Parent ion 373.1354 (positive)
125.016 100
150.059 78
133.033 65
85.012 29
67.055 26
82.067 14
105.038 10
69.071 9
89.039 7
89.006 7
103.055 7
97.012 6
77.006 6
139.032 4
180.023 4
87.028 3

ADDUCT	[M+H]+
CANDIDATE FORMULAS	C17H25ClN2O3S (+1.8 ppm), C22H22ClFO2 (-3.0 ppm), C13H15F3N8O2 (+3.0 ppm), C16H22FN2O5P (+8.3 ppm); 111 CHNOPSFCl formulas within 10 ppm
FORMULA	C17H25ClN2O3S
FRAGMENTS	150.059 C5H12NO2S+, 133.033 C5H9O2S+, 85.012 C4H5S+, 82.067 C5H8N+, 67.055 C5H7+
SMILES	C1CCS(=O)(=O)C1CNC(=O)NCC(c1ccc(Cl)cc1)C(C)C
INSTRUMENT	Bruker timsTOF Pro 2
COLLISION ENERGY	60 eV
CCS	179.1
